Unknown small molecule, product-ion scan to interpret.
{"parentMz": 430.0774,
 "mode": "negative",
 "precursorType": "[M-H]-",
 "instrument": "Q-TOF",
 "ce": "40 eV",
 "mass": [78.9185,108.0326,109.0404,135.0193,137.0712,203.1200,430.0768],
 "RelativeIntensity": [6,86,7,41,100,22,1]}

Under [M-H]-, neutral M equals 430.0774 + 1.0073 = 431.0847 Da.
Elemental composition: C20H22BrN3O3, +0.5 ppm, RDBE 11.
Assigned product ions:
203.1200 C12H15N2O-, loss of C8H6BrNO2
137.0712 C7H9N2O-, loss of C13H12BrNO2
135.0193 C6H3N2O2-, loss of C14H18BrNO
109.0404 C5H5N2O-, loss of C15H16BrNO2
108.0326 C5H4N2O-, loss of C15H17BrNO2
78.9185 Br-, loss of C20H21N3O3; bromide
Substructures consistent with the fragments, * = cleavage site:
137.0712 *Nc1ccc(=O)n(CC)c1
135.0193 *C(=O)Nc1ccc(=O)n(*)c1
109.0404 *Nc1ccc(=O)n(*)c1
108.0326 *Nc1ccc(=O)n(*)c1
Top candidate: N-[1-(4-bromophenyl)cyclopentyl]-N'-(1-ethyl-6-oxo-1,6-dihydropyridin-3-yl)ethanediamide, C20H22BrN3O3, SMILES CCn1cc(NC(=O)C(=O)NC2(c3ccc(Br)cc3)CCCC2)ccc1=O
